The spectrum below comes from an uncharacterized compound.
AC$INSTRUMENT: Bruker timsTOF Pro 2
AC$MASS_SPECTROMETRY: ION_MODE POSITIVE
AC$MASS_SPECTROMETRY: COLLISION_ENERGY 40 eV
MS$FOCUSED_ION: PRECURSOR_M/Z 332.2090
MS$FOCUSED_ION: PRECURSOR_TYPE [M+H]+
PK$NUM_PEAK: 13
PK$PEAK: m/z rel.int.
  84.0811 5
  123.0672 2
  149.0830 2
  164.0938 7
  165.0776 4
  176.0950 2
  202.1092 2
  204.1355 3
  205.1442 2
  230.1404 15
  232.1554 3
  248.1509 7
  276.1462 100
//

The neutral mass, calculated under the [M+H]+ assumption, is 332.2090 - 1.0073 = 331.2017 Da.
How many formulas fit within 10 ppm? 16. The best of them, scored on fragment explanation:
C15H30N3O3P -2.3 ppm, 100%
C17H25N5O2 +2.7 ppm, 100%
C16H30ClN3O2 -2.8 ppm, 98%
C16H29NO6 +6.8 ppm, 92%
C14H26F5N3 -9.0 ppm, 81%
Tie-break: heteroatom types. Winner C17H25N5O2 (+2.7 ppm, RDBE 8); runner-up C15H30N3O3P needs more element kinds.
So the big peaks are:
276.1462 C13H18N5O2+, loss of butene (C4H8)
248.1509 C12H18N5O+, loss of C5H8O
232.1554 C12H18N5+, loss of a Boc group, as isobutene + CO2 (C5H8O2)
230.1404 C12H16N5+, loss of C5H10O2
164.0938 C7H10N5+, loss of C10H16O2
84.0811 C5H10N+, loss of C12H16N4O2; tetrahydropyridinium (piperidine type)
Verdict: tert-butyl 1-{5-ethyl-[1,2,4]triazolo[1,5-a]pyrimidin-7-yl}piperidine-2-carboxylate, formula C17H25N5O2, SMILES CCc1cc(N2CCCCC2C(=O)OC(C)(C)C)n2ncnc2n1.
